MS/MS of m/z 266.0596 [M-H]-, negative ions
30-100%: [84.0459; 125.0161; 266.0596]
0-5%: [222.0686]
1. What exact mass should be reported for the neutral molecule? 267.0662
2. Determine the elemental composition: C13H14ClNO3
3. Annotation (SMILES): O=C(NCCc1ccccc1Cl)C1(C(=O)O)CC1
4. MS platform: Bruker timsTOF Pro 2
5. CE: stepped 20/40/60 eV
6. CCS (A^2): 163.2
